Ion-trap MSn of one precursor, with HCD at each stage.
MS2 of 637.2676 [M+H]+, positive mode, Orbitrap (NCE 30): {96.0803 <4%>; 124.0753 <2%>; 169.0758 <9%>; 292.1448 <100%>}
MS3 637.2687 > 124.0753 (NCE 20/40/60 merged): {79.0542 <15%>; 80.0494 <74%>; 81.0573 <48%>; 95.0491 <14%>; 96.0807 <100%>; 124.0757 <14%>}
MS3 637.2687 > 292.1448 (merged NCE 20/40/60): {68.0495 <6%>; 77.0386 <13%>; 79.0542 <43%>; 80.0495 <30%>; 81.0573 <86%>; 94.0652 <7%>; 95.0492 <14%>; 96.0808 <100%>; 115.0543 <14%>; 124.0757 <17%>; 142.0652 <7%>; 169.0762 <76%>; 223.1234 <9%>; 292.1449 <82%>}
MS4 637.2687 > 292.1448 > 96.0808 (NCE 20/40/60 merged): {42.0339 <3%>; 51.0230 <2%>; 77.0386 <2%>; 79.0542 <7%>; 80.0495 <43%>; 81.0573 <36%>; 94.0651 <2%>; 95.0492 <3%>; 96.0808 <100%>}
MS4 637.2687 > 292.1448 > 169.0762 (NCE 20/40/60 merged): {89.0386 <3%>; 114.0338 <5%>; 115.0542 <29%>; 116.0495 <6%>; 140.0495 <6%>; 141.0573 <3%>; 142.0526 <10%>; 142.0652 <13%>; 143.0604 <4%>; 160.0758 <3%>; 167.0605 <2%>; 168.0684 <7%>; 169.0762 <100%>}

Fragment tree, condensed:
C32H36F3N8OS+ -(C25H26F3N7S)-> C7H10NO+
C32H36F3N8OS+ -(C14H18F3N5S)-> C18H18N3O+ -(C12H8N2O)-> C6H10N+
C32H36F3N8OS+ -(C14H18F3N5S)-> C18H18N3O+ -(C7H9NO)-> C11H9N2+
1. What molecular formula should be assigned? C32H35F3N8OS
2. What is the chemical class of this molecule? Organoheterocyclic compounds > Indoles and derivatives > N-alkylindoles
3. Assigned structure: CNc1nc(NC2CCN(Cc3ccc4c(cc(C#N)n4CC45CC(NC=O)(C4)C5)c3C)CC2)c2cc(CC(F)(F)F)sc2n1
